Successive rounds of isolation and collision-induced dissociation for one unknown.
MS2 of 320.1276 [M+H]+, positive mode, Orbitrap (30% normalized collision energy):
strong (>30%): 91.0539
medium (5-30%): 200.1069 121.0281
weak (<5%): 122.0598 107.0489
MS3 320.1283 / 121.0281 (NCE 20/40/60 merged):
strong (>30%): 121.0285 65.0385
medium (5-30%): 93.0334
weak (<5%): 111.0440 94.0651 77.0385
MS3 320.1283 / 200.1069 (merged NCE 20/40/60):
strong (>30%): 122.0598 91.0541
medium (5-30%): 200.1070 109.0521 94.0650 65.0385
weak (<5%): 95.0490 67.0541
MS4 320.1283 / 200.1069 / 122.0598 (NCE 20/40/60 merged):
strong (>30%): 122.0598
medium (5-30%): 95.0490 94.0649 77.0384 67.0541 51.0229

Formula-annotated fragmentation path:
C20H18NO3+, minus C13H13NO gives C7H5O2+
C20H18NO3+, minus C7H4O2 gives C13H14NO+, minus C6H6 gives C7H8NO+
Give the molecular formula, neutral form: C20H17NO3. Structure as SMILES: O=C(Nc1ccc(O)cc1)c1ccccc1OCc1ccccc1. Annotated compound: 2-(benzyloxy)-N-(4-hydroxyphenyl)benzamide.
